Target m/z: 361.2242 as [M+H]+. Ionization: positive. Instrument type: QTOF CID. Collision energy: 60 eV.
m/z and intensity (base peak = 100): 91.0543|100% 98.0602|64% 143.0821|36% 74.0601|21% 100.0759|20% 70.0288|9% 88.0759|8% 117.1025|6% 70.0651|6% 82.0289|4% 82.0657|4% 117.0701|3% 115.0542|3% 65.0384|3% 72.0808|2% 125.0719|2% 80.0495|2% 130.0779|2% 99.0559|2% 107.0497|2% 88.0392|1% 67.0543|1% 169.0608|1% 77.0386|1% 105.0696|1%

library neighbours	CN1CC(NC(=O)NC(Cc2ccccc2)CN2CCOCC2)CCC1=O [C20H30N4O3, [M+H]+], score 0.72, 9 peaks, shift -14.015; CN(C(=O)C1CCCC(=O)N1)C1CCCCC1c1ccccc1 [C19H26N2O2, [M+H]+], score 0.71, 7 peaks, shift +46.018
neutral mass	360.2161
formula	C19H28N4O3
fragments	143.0821 C6H11N2O2+; 117.1025 C5H13N2O+; 100.0759 C5H10NO+; 98.0602 C5H8NO+; 91.0543 C7H7+; 88.0759 C4H10NO+; 74.0601 C3H8NO+; 70.0288 C3H4NO+
diagnostic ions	100.0759 = methylene-morpholinium
groups	urea; benzene ring; morpholine
smiles	c1cccc(C2(CNC(=O)N3CCOC(CNC(=O)NC)C3)CCC2)c1
